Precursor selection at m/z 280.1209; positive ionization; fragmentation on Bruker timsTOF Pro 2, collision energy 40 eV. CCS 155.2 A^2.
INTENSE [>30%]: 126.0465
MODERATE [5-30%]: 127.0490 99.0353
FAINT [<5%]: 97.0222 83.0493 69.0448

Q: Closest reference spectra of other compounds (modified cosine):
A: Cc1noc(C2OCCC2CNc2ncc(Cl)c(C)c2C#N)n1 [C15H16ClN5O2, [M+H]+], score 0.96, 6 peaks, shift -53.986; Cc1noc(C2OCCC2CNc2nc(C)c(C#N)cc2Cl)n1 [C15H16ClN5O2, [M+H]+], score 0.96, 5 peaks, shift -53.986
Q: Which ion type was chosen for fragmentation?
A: [M+H]+
Q: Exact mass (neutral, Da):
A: 279.1132
Q: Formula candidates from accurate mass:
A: C12H14FN5O2 (+1.7 ppm), C9H15F2N5O3 (-2.4 ppm), C12H22FNOS2 (+3.4 ppm), C12H17N5OS (-6.3 ppm), C6H16F3N5O4 (-6.5 ppm); 19 CHNOPSFCl formulas within 10 ppm
Q: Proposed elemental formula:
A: C12H14FN5O2
Q: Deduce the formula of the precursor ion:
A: C12H15FN5O2+
Q: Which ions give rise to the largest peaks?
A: 126.0465 C5H5FN3+; 99.0353 C4H4FN2+; 83.0493 C5H7O+
Q: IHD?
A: 8
Q: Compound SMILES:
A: Cc1noc(C2OCCC2CNc2ncc(F)cn2)n1
